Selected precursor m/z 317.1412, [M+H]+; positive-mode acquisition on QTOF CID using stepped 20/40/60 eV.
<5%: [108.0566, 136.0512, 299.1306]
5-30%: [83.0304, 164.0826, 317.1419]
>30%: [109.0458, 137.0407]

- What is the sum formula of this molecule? C16H17FN4O2
- Which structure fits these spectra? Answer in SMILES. Cc1cc(C(=O)NC2CCN(c3cnn(C)c3)C2=O)ccc1F
- Any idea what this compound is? 4-fluoro-3-methyl-N-[1-(1-methyl-1H-pyrazol-4-yl)-2-oxopyrrolidin-3-yl]benzamide
